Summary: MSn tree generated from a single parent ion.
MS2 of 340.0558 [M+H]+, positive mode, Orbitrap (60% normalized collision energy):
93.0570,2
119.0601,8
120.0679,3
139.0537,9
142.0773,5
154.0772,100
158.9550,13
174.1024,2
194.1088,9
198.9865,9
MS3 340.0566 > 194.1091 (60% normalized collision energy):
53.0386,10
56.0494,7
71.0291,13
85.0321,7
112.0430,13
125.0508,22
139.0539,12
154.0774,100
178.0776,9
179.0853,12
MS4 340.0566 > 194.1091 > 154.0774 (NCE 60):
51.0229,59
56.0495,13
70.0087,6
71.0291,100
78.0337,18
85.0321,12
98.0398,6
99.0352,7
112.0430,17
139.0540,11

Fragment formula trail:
C13H16BrFN5+ -(C3H3BrN2)-> C10H13FN3+ -(C3H4)-> C7H9FN3+
1. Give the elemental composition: C13H15BrFN5
2. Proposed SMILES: CCc1ncnc(N2CC(Cn3cc(Br)cn3)C2)c1F
